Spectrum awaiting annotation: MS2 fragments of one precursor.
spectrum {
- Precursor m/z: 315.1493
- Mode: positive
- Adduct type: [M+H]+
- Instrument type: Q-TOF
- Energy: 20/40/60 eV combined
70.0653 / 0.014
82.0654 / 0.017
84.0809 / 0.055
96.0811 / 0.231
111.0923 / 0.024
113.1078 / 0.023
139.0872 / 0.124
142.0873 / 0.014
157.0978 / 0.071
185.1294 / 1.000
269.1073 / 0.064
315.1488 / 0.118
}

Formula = C13H22N4O3S
Smiles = CCOC(=O)NC1CCCN(Cc2nnc(OCC)s2)C1
Name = ethyl N-{1-[(5-ethoxy-1,3,4-thiadiazol-2-yl)methyl]piperidin-3-yl}carbamate
